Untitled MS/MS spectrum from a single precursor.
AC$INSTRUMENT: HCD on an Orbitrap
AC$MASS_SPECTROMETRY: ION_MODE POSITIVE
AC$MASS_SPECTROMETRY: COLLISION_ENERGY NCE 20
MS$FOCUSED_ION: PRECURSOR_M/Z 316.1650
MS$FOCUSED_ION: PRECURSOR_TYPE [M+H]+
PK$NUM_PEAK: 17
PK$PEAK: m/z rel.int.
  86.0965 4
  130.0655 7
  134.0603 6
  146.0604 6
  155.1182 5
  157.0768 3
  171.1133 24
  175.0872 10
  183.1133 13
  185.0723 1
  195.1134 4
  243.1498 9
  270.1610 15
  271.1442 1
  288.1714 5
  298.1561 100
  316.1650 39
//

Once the [M+H]+ adduct is accounted for, M = 316.1650 - 1.0073 = 315.1577 Da.
Searched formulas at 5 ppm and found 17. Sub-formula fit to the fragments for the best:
C17H21N3O3 -1.8 ppm, 99%
C8H23FN7O3P -2.2 ppm, 96%
C10H21N9OS -4.0 ppm, 65%
C17H21N3O3 explains the most fragment signal, so it is taken as the formula (-1.8 ppm, 9 rings plus double bonds).
Annotated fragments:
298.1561 C17H20N3O2+, loss of water (H2O)
270.1610 C16H20N3O+, loss of CH2O2
243.1498 C15H19N2O+, loss of C2H3NO2
183.1133 C9H15N2O2+, loss of C8H7NO
175.0872 C10H11N2O+, loss of C7H11NO2
171.1133 C8H15N2O2+, loss of C9H7NO
146.0604 C9H8NO+, loss of C8H14N2O2
134.0603 C8H8NO+, loss of C9H14N2O2
130.0655 C9H8N+, loss of C8H14N2O3
Fragment-to-structure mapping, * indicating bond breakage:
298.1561 *C12CC3C(=O)NC(CC(C)C)C(=O)N3C1Nc1ccccc12
183.1133 *CC1C(=O)NC(CC(C)C)C(=O)N1*
175.0872 *C1CC2(O)c3ccccc3NC2N1*
171.1133 *C1C(=O)NC(CC(C)C)C(=O)N1*
So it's CC(C)CC1NC(=O)C2CC3(O)c4ccccc4NC3N2C1=O, which fits C17H21N3O3.
Stereochemical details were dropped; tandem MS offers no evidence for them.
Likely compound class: Indoles and derivatives / Pyrroloindoles
